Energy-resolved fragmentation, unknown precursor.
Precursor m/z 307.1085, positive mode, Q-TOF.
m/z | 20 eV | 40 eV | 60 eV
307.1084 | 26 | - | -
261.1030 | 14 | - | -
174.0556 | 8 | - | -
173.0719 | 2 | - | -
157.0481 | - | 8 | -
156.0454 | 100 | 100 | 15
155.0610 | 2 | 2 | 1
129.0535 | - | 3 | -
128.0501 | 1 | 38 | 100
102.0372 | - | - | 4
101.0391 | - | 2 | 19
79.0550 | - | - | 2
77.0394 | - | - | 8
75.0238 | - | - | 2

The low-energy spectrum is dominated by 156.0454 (C10H6NO+), the high-energy spectrum by 128.0501 (C9H6N+).
How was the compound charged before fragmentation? [M+H]+. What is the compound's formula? C18H14N2O3. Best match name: 2-phenyl-2-[(quinolin-8-yl)formamido]acetic acid. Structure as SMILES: O=C(NC(C(=O)O)c1ccccc1)c1cccc2cccnc12.
